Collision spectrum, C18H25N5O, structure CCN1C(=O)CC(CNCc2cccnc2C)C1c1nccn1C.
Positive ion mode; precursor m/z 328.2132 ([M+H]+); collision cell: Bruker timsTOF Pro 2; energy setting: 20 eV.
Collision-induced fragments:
strong (>30%): 149.0713 328.2139
medium (5-30%): 83.0601 106.0646 135.0913 194.1296 246.1610 283.1545
weak (<5%): 223.1556 283.1442
Collision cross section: 173.2
